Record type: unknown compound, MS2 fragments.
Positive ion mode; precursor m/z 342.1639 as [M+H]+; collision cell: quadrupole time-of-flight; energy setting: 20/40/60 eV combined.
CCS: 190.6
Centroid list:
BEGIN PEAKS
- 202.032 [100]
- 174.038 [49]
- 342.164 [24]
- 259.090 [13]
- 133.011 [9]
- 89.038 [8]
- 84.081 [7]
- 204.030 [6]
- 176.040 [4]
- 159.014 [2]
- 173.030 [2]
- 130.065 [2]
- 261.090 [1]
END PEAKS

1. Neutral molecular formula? C19H23N3OS
2. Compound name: N-cyclopropyl-4-(2-methyl-1,3-thiazol-4-yl)-N-(piperidin-4-yl)benzamide
3. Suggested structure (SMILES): Cc1nc(-c2ccc(C(=O)N(C3CCNCC3)C3CC3)cc2)cs1
